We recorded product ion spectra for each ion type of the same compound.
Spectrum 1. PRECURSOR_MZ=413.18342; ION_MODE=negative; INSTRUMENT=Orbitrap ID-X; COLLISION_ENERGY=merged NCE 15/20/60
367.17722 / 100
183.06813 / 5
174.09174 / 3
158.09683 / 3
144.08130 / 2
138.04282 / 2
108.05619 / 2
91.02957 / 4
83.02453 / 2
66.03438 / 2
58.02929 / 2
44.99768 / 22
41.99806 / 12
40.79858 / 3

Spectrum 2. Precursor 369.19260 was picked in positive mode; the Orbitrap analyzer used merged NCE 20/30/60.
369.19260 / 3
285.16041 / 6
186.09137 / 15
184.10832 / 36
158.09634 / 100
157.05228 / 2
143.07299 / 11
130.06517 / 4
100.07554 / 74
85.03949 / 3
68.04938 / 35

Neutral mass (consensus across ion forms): 368.1852 from 413.18342 as [M+HCOO]-, 368.1853 from 369.19260 as [M+H]+
{"formula": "C20H24N4O3", "fragments": "from the [M+H]+ precursor, 186.09137 C12H12NO+, 184.10832 C8H14N3O2+, 158.09634 C11H12N+, 100.07554 C5H10NO+, 68.04938 C4H6N+", "smiles": "CCc1cccc2c(CC(=O)N3CC(OC)CC3c3nnc(C)o3)c[nH]c12", "name": "2-(7-ethyl-1H-indol-3-yl)-1-[(2R,4S)-4-methoxy-2-(5-methyl-1,3,4-oxadiazol-2-yl)pyrrolidin-1-yl]ethan-1-one"}
